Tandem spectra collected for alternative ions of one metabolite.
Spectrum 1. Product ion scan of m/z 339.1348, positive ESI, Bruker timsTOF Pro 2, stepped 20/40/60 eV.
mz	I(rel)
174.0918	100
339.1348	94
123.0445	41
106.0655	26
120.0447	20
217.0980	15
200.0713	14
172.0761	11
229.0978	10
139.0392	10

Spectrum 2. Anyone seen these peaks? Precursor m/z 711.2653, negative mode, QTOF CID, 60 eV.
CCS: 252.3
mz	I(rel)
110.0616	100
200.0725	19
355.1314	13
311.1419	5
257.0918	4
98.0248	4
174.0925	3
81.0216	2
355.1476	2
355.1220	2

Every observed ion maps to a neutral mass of 356.1381 from 339.1348 as [M+H-H2O]+, 356.1363 from 711.2653 as [2M-H]-.
Q: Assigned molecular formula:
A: C19H20N2O5
Q: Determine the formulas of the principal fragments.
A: from the [M+H-H2O]+ precursor, 217.0980 C12H13N2O2+, 174.0918 C11H12NO+, 123.0445 C7H7O2+, 120.0447 C7H6NO+, 106.0655 C7H8N+
Q: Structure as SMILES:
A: Cc1oc(CNC(=O)Cc2ccc(N3CCCC3=O)cc2)cc1C(=O)O
Q: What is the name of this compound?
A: 2-methyl-5-({2-[4-(2-oxopyrrolidin-1-yl)phenyl]acetamido}methyl)furan-3-carboxylic acid
